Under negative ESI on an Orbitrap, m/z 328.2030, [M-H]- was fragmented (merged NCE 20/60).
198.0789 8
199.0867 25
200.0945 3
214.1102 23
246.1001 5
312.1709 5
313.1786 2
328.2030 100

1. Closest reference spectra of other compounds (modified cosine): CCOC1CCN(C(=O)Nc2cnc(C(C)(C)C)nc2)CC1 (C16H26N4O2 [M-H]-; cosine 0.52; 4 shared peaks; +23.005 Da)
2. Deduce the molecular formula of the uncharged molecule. C19H27N3O2
3. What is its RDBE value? 8
4. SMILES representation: Cc1[nH]c2ccc(N(C)C)cc2c(=O)c1CN1CC(C)OC(C)C1
